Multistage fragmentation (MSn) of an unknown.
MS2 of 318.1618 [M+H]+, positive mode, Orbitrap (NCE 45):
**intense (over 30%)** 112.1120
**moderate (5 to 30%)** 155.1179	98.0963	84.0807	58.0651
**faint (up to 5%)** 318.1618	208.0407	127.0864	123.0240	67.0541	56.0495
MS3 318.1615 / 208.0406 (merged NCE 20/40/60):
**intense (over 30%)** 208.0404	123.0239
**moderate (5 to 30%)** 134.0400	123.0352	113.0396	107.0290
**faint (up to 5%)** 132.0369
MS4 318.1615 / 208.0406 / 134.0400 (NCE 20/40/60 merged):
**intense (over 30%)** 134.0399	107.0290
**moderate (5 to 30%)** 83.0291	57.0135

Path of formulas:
C17H21FN3O2+, minus C4H15FN2 gives C13H6NO2+
{"formula": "C17H20FN3O2", "smiles": "c1cccc(F)c1-c1cc(C(=O)NCC2CCCN2CC)no1"}
